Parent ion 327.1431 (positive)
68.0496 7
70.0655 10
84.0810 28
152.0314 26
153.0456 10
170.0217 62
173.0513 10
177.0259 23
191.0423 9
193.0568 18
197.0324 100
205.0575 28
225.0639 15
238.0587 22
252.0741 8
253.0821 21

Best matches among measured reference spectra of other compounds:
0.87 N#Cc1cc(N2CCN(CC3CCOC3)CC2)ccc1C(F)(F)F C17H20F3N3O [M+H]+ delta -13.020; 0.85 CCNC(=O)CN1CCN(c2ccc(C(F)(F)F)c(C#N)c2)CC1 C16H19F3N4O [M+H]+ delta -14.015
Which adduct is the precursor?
[M+H]+
Based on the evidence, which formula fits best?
C15H17F3N4O
Main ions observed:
238.0587 C11H7F3N3+, 225.0639 C11H8F3N2+, 205.0575 C11H7F2N2+, 197.0324 C9H4F3N2+, 193.0568 C10H7F2N2+, 177.0259 C9H3F2N2+, 170.0217 C8H3F3N+, 84.0810 C5H10N+
Groups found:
amide, tertiary amine, aniline nitrogen, nitrile, benzene ring, piperazine, trifluoromethyl
Proper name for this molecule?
2-{4-[3-cyano-4-(trifluoromethyl)phenyl]piperazin-1-yl}propanamide
Structure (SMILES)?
C(F)(F)(F)c1ccc(N2CCN(C(C)C(N)=O)CC2)cc1C#N
MS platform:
Bruker timsTOF Pro 2
Which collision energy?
60 eV
CCS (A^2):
175.8
